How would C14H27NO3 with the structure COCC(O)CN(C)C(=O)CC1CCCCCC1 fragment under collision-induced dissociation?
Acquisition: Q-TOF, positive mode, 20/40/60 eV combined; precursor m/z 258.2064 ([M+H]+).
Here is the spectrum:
**tall, >30%** 120.103
**medium, 5-30%** 69.070, 88.076, 102.092, 111.117, 226.181, 240.197, 258.206
CCS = 163.4
